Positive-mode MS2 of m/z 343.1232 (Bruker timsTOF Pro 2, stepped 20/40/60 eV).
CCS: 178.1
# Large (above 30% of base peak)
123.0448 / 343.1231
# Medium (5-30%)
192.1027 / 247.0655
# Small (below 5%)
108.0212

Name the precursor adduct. [M+H]+. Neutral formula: C17H18N4O2S. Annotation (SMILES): c1(C(=O)N2CCN(c3nc4cccnc4s3)CC2)ccc(CC)o1.
